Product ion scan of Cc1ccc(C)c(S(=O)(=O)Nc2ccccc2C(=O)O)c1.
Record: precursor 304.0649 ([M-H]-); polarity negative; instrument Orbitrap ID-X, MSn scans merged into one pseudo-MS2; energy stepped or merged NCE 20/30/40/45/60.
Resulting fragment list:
(90.0349, 3), (91.0427, 51), (92.0506, 21), (123.0275, 3), (151.0222, 7), (155.0045, 6), (179.0866, 10), (180.0819, 17), (194.0974, 11), (196.1131, 100), (260.0747, 59), (304.0641, 13)
